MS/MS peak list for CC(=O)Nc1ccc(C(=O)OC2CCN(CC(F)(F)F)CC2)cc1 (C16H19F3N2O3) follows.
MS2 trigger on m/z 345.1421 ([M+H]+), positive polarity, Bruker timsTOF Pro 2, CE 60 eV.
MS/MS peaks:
strong (>30%): 92.0308 [C3H4F2N+] 112.0372 [C3H5F3N+]
medium (5-30%): 94.0653 [C6H8N+] 120.0448 [C7H6NO+]
weak (<5%): 77.0385 [C6H5+] 121.0285 [C7H5O2+]
Ion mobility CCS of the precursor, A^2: 187.2
